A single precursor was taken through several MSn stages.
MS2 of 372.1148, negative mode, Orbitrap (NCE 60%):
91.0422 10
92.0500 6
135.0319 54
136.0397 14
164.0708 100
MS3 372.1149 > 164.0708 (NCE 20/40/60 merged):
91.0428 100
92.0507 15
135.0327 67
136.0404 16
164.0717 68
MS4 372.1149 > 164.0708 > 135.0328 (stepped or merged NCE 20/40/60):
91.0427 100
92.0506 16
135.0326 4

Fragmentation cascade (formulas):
C16H23ClN3O3S- -(C7H13ClN2OS)-> C9H10NO2- -(C2H5)-> C7H5NO2-
Which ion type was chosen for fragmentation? [M+Cl]-
What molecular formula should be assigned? C16H23N3O3S
Report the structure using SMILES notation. CCOC(=O)c1ccc(NC(=S)NCCN2CCOCC2)cc1
